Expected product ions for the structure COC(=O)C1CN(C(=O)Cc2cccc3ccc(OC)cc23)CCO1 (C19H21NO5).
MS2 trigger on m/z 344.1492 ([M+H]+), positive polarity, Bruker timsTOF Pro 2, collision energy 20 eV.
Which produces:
86.0605:8[C4H8NO+] 146.0816:100[C6H12NO3+] 171.0810:91[C12H11O+] 199.0758:4[C13H11O2+] 284.1286:3[C17H18NO3+] 344.1498:31[C19H22NO5+]
